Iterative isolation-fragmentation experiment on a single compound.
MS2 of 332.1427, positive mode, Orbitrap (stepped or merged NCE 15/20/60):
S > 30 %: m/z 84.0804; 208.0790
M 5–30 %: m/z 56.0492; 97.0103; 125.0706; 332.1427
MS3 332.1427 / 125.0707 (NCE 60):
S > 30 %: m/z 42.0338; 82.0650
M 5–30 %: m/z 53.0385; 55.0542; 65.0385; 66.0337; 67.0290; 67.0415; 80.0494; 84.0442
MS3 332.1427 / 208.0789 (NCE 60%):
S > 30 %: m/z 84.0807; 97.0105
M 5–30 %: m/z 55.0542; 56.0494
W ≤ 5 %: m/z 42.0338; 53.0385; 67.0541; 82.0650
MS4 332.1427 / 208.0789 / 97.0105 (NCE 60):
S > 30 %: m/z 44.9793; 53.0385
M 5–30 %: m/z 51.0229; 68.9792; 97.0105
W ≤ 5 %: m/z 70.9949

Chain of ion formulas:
C17H22N3O2S+, minus C11H13NOS gives C6H9N2O+
C17H22N3O2S+, minus C6H8N2O gives C11H14NOS+, minus C6H9NO gives C5H5S+
{"adduct": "[M+H]+", "formula": "C17H21N3O2S", "smiles": "c1cscc1CC(=O)N1CCCC(Oc2nc(C)cc(C)n2)C1"}
